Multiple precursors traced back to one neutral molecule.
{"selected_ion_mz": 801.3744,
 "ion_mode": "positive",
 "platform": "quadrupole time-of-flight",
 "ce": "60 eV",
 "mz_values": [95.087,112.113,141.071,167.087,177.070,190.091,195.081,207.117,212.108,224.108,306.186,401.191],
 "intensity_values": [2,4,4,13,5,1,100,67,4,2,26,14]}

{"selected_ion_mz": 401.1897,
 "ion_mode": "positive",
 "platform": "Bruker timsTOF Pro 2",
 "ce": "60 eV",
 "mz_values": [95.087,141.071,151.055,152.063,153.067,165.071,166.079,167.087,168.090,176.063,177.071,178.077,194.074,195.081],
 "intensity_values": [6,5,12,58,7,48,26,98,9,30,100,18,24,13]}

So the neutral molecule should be 400.1836 from 801.3744 as [2M+H]+, 400.1824 from 401.1897 as [M+H]+.
FORMULA: C22H28N2O3S
FRAGMENTS: from the [M+H]+ precursor, 177.071 C14H9+; 176.063 C14H8+; 167.087 C13H11+; 165.071 C13H9+; 152.063 C12H8+
SMILES: CS(=O)(=O)NC1CCCCC1CNC(=O)C1CC1c1ccc2ccccc2c1
NAME: N-[(2-methanesulfonamidocyclohexyl)methyl]-2-(naphthalen-2-yl)cyclopropane-1-carboxamide
